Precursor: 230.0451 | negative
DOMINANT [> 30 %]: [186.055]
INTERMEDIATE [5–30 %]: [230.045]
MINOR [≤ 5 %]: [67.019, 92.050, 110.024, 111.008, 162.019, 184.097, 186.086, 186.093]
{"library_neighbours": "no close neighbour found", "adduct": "[M-H]-", "neutral_mass": "231.0532", "formula": "C12H9NO4", "fragments": "186.055 C11H8NO2-; 162.019 C8H4NO3-", "name": "3-(furan-2-amido)benzoic acid", "smiles": "O=C(O)c1cccc(NC(=O)c2ccco2)c1", "instrument": "Orbitrap ID-X", "collision_energy": "20% (normalized)"}
